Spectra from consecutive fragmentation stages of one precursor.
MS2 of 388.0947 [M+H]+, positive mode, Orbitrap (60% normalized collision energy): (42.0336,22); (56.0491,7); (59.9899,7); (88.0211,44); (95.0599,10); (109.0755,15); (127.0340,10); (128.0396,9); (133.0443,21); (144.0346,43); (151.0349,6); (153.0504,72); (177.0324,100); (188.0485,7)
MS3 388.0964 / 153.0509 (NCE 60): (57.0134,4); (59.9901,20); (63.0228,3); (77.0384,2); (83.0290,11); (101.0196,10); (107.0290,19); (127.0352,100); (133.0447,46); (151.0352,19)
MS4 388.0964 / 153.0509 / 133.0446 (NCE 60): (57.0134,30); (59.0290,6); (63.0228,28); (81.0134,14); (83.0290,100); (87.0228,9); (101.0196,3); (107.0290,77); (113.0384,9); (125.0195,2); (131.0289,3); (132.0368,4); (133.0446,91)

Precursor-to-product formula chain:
C16H20F2N3O2S2+, minus C7H13N3O2S2 gives C9H7F2+, minus FH gives C9H6F+
Empirical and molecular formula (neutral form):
C16H19F2N3O2S2
Candidate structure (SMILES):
Cc1nc(S(=O)(=O)N2CCSC(c3cc(F)ccc3F)CC2)cn1C
